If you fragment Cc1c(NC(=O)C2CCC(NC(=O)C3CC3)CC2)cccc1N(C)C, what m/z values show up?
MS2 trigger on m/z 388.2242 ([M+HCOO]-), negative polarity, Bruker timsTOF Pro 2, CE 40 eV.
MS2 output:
Ion m/z: 84.0443,110.0602,149.1086,164.1085,192.1024,257.1657,324.2080,342.2185
Abund: 23,4,39,11,16,26,5,100
Ion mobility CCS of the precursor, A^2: 219.0
